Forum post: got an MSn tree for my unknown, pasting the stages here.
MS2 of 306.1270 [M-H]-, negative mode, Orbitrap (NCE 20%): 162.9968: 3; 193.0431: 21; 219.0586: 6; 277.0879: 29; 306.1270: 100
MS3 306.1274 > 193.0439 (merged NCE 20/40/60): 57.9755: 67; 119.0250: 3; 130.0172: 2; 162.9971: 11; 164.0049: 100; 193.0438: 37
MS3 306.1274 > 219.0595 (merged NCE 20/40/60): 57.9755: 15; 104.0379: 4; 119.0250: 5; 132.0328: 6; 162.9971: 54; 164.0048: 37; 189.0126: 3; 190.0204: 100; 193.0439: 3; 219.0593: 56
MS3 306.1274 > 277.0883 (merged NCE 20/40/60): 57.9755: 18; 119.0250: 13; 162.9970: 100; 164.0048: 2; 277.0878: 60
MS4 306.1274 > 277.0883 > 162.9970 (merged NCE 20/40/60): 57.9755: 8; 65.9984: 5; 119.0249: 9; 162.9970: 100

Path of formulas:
C15H20N3O2S- -(C6H11NO)-> C9H9N2OS-
C15H20N3O2S- -(C4H9NO)-> C11H11N2OS-
C15H20N3O2S- -(C2H5)-> C13H15N3O2S- -(C6H12NO)-> C7H3N2OS-
Formula	C15H21N3O2S
Smiles	CCOc1ccc2nc(SCCN3CCOCC3)[nH]c2c1
Name	Fabomotizole
